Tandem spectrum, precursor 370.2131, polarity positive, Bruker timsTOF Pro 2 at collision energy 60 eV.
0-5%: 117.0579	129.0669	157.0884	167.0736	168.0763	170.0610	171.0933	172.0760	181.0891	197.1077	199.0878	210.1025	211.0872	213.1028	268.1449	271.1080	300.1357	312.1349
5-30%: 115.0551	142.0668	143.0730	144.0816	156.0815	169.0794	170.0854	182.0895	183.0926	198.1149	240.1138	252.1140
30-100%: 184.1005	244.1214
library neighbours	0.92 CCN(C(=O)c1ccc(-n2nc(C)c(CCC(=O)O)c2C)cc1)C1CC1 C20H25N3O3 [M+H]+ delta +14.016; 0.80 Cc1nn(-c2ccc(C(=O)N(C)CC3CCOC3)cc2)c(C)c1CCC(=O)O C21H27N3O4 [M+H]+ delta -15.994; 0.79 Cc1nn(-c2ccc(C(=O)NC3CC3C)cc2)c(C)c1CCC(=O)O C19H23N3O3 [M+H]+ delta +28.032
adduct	[M+H]+
neutral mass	369.2052
formula	C21H27N3O3
precursor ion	C21H28N3O3+
fragments	244.1214 C14H16N2O2+, 240.1138 C14H14N3O+, 184.1005 C12H12N2+, 183.0926 C12H11N2+, 144.0816 C10H10N+
rdbe	10
smiles	OC(=O)CCc1c(C)nn(-c2ccc(C(=O)N(CCC)C3CC3)cc2)c1C
